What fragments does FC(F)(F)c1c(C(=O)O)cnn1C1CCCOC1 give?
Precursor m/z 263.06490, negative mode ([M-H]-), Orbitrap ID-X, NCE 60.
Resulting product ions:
106.00308 (1.00)
92.99521 (0.31)
68.99526 (0.12)
85.99683 (0.12)
219.07423 (0.06)
108.99017 (0.05)
134.00905 (0.04)
41.00285 (0.03)
87.99990 (0.03)
87.00466 (0.03)
120.99010 (0.02)
